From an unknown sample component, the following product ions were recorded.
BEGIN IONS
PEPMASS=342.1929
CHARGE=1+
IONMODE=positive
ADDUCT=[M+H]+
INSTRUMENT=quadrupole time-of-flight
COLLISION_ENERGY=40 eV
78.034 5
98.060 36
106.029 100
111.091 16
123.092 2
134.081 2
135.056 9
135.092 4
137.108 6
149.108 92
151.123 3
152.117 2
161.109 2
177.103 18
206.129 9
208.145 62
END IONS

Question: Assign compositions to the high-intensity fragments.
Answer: 208.145 C11H18N3O+; 177.103 C10H13N2O+; 149.108 C9H13N2+; 106.029 C6H4NO+; 98.060 C5H8NO+
Question: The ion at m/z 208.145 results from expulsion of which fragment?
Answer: C7H6N2O
Question: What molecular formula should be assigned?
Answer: C18H23N5O2
Question: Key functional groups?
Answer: lactam, secondary amine, nitrile, furan, pyrazole
Question: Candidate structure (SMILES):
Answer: Cc1nn(C)c(C)c1C1C(CNCc2ccc(C#N)o2)CC(=O)N1C
